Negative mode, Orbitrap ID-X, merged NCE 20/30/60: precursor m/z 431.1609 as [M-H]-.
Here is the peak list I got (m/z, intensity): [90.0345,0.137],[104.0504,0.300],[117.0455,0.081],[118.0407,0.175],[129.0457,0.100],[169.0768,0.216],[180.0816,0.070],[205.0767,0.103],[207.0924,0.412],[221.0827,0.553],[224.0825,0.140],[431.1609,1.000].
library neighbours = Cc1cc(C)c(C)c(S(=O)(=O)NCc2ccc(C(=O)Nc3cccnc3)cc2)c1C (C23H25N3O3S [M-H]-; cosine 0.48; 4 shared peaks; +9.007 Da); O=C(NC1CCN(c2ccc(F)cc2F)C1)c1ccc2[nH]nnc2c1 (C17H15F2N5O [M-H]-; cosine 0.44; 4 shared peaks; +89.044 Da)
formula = C26H20N6O
fragments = 221.0827 C13H9N4-, 169.0768 C11H9N2-, 129.0457 C8H5N2-
smiles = O=C(Cn1nnc(-c2ccncc2)c1-c1ccccc1)Nc1ccc(-c2ccccc2)cn1
name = IWP-O1
